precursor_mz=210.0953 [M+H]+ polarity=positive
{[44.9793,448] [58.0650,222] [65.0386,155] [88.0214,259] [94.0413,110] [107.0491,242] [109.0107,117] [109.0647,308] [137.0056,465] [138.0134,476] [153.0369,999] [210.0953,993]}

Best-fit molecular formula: C11H15NOS
Which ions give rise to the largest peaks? 153.0369 C8H9OS+; 138.0134 C7H6OS+; 137.0056 C7H5OS+
To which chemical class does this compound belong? Organoheterocyclic compounds / Benzothiazepines
Annotation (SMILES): COc1ccc2c(c1)CN(C)CCS2
Instrument: Orbitrap ID-X, MSn scans merged into one pseudo-MS2
Which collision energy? NCE 20/30/40/45/60 merged
